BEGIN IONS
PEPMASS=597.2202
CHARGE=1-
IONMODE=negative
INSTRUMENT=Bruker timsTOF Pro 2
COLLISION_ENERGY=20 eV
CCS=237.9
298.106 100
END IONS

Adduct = [2M-H]-
Formula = C15H16F3NO2
